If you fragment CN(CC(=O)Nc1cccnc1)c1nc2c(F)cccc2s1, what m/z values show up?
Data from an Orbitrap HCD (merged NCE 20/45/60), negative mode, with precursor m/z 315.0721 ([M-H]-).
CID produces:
> 57.975 ... 24
> 93.045 ... 5 (C5H5N2-)
> 151.997 ... 100 (C7H3FNS-)
> 166.000 ... 7 (C7H3FN2S-)
> 181.023 ... 13 (C8H6FN2S-)
> 195.040 ... 6 (C9H8FN2S-)
> 315.073 ... 80
